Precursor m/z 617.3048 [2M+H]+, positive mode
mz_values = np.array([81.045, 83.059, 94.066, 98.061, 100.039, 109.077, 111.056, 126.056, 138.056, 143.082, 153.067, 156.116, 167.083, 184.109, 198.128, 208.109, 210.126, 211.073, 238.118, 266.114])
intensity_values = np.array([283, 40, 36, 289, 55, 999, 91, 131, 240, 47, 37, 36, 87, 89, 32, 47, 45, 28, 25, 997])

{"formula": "C14H20N4O4", "smiles": "CCc1noc(COC2CN(C(=O)C3CC(=O)N(C)C3)C2)n1", "instrument": "Bruker timsTOF Pro 2", "collision_energy": "60 eV", "ccs": "238.9"}
